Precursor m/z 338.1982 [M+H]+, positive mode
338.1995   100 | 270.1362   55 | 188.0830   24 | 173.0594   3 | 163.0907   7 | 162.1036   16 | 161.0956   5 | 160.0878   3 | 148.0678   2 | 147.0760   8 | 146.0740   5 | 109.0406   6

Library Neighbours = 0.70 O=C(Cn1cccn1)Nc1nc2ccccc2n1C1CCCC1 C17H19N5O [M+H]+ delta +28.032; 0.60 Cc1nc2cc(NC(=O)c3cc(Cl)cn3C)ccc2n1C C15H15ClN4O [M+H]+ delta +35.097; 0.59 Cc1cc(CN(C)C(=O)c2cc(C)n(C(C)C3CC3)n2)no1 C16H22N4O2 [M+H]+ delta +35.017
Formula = C19H23N5O
Fragments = 270.1362 C14H16N5O+, 188.0830 C10H10N3O+, 173.0594 C9H7N3O+, 162.1036 C9H12N3+, 146.0740 C8H8N3+, 109.0406 C5H5N2O+
Smiles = Cc1c(C(=O)Nc2ccc3c(c2)nc(C)n3C)cnn1C1CCCC1
Instrument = Bruker timsTOF Pro 2
Collision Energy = 20/40/60 eV combined
Ccs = 195.6
